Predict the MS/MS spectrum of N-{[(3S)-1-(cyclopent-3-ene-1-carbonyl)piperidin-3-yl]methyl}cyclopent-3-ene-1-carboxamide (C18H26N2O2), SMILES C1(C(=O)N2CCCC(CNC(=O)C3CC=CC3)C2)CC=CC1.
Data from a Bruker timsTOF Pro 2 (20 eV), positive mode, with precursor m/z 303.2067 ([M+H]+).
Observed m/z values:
strong (>30%): 209.165 [C12H21N2O+] 303.207 [C18H27N2O2+] 192.139 [C12H18NO+]
medium (5-30%): 191.154 [C12H19N2+] 98.097 [C6H12N+] 96.081 [C6H10N+]
weak (<5%): 108.081 [C7H10N+] 285.196 [C18H25N2O+] 67.054 [C5H7+]
